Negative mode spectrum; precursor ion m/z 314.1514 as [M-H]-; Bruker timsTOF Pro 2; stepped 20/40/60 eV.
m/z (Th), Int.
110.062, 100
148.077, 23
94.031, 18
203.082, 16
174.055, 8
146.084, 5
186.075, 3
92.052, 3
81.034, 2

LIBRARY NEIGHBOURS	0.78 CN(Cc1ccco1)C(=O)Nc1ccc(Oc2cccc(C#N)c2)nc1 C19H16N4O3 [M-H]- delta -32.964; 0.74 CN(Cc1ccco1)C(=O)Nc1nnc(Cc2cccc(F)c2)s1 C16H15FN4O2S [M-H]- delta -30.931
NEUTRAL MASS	315.1583
CANDIDATE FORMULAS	C17H21N3O3 (+1.2 ppm), C12H24F3N3OS (-1.7 ppm), C15H18FN7 (-6.6 ppm), C15H20F3N3O (+9.0 ppm); 34 CHNOPSFCl formulas within 10 ppm
FORMULA	C17H21N3O3
FRAGMENTS	203.082 C11H11N2O2-, 174.055 C10H8NO2-, 148.077 C9H10NO-, 110.062 C6H8NO-, 94.031 C5H4NO-, 92.052 C6H6N-
SMILES	C(=O)(NCCc1cccc(C(=O)NC)c1)N(C)Cc1ccco1
